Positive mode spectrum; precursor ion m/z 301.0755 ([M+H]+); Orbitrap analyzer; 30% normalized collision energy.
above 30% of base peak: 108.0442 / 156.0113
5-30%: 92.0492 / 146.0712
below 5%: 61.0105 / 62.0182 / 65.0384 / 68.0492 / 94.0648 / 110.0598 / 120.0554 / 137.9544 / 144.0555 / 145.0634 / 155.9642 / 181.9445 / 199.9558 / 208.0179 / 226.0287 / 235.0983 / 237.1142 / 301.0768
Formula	C14H12N4O2S
Smiles	Nc1ccc(S(=O)(=O)Nc2cnc3ccccc3n2)cc1
Name	sulfaquinoxaline
